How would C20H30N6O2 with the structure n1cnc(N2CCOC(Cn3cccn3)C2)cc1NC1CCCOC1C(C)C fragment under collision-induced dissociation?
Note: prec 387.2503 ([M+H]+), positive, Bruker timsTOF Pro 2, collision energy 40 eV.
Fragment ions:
dominant (30-100%): 125.071 [C6H9N2O+],193.109 [C9H13N4O+],261.146 [C12H17N6O+],387.251 [C20H31N6O2+] | intermediate (5-30%): 107.061 [C6H7N2+],127.112 [C8H15O+],281.198 [C14H25N4O2+],319.213 [C17H27N4O2+]
Collision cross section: 197.7
